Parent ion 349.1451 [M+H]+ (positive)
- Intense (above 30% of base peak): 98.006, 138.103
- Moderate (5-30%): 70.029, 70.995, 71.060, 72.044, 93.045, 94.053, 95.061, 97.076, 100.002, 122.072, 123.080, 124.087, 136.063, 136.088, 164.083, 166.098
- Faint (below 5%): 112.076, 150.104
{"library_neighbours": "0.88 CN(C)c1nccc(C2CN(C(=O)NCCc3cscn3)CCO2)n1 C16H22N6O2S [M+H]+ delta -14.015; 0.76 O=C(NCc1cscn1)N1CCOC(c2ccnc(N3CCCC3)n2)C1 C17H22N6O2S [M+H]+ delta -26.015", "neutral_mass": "348.1368", "formula": "C15H20N6O2S", "smiles": "CN(C)c1nccc(C2CN(C(=O)NCc3cscn3)CCO2)n1", "instrument": "Bruker timsTOF Pro 2", "collision_energy": "60 eV", "ccs": "171.9"}
